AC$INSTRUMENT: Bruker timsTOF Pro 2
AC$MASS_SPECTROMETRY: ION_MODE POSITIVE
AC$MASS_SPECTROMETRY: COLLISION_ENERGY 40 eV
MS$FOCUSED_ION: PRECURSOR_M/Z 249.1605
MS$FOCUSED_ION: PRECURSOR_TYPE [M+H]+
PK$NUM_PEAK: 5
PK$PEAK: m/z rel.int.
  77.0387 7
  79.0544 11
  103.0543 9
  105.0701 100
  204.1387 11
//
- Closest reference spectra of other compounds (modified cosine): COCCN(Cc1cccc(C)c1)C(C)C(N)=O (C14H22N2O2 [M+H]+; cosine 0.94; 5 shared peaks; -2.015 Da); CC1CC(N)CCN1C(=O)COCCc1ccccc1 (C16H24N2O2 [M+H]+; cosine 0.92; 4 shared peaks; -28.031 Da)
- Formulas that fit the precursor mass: C11H21FN2O3 (-1.6 ppm), C14H20N2O2 (+3.0 ppm), C13H25ClO2 (-4.4 ppm), C9H21ClN6 (+6.5 ppm), C7H17FN8O (+9.2 ppm); 7 CHNOPSFCl formulas within 10 ppm
- Suggest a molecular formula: C14H20N2O2
- Substructure-indicative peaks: 77.0387 = phenyl
- Structure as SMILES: CC1OCCN(CCc2ccccc2)C1C(N)=O
